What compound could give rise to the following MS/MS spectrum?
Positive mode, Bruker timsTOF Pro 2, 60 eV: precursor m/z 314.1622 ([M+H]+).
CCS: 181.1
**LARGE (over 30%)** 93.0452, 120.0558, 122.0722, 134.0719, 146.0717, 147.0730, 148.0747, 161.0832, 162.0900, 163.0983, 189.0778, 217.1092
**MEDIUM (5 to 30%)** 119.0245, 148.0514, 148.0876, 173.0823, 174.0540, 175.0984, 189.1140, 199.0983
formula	C16H19N5O2
smiles	Cc1nn(C)c2ncc(NC(=O)C3CC(=O)N(C4CC4)C3)cc12
name	1-cyclopropyl-N-{1,3-dimethyl-1H-pyrazolo[3,4-b]pyridin-5-yl}-5-oxopyrrolidine-3-carboxamide
